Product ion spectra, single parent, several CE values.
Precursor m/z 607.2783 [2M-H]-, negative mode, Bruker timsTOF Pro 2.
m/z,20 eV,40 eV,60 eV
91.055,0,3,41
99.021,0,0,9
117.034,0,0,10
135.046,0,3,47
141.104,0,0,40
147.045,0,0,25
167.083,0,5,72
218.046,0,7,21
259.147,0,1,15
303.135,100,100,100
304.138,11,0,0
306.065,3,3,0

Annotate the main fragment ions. 303.135 C16H19N2O4-; 259.147 C15H19N2O2-; 218.046 C11H8NO4-; 167.083 C8H11N2O2-; 147.045 C9H7O2-; 141.104 C7H13N2O-; 135.046 C8H7O2-; 91.055 C7H7-. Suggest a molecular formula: C16H20N2O4. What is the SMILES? O=C(Cc1cccc(C(=O)O)c1)NCC(=O)N1CCCCC1.
